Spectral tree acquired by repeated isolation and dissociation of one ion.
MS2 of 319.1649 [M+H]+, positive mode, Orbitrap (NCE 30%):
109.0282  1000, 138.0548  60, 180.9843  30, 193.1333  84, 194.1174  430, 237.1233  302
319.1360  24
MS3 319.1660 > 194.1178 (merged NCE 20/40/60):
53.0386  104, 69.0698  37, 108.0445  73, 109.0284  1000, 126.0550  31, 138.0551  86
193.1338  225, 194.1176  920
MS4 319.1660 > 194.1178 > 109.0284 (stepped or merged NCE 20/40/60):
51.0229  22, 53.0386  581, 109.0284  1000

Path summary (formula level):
C17H23N2O4+ -(C6H7NO2)-> C11H16NO2+ -(C5H11N)-> C6H5O2+
1. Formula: C17H22N2O4
2. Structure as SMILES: Cc1ccc(C(=O)NCC(C)(C)CNC(=O)c2ccc(C)o2)o1
